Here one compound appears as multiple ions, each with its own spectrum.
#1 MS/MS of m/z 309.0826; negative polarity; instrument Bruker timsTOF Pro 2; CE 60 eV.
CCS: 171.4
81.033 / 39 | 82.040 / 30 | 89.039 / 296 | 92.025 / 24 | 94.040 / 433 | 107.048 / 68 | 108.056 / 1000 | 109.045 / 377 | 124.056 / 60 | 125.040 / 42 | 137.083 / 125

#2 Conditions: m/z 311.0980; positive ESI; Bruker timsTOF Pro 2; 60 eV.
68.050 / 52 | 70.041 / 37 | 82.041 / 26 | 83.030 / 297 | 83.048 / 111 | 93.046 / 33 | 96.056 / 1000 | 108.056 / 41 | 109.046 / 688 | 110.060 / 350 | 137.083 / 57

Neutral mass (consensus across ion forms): 310.0899 from 309.0826 as [M-H]-; 310.0907 from 311.0980 as [M+H]+
Q: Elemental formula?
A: C13H15FN4O2S
Q: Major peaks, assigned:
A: from the [M+H]+ precursor, 109.046 C7H6F+; 70.041 C2H4N3+; 68.050 C4H6N+
Q: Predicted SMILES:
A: Cc1cc(F)cc(S(=O)(=O)N2CCC(c3nnc[nH]3)C2)c1
Q: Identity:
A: 3-[1-(3-fluoro-5-methylbenzenesulfonyl)pyrrolidin-3-yl]-4H-1,2,4-triazole
